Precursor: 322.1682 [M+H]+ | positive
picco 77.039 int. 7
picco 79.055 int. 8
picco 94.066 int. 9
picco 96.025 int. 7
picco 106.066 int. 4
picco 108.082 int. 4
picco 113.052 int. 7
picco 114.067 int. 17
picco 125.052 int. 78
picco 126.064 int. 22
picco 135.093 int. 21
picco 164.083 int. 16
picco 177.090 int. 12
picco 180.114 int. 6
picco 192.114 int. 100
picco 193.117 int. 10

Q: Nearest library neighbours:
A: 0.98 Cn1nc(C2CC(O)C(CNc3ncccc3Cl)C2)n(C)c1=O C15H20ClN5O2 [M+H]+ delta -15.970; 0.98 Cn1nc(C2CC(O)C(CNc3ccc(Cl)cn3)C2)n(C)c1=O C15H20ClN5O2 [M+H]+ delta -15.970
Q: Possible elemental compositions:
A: C12H21F2N5O3 (-1.0 ppm), C15H20FN5O2 (+2.6 ppm), C16H29Cl2NO (-5.3 ppm), C12H21F6N3 (-9.5 ppm); 26 CHNOPSFCl formulas within 10 ppm
Q: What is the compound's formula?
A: C15H20FN5O2
Q: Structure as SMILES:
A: Cn1nc(C2CC(O)C(CNc3ncccc3F)C2)n(C)c1=O
Q: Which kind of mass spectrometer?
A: Bruker timsTOF Pro 2
Q: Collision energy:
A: 40 eV
Q: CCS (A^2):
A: 180.0
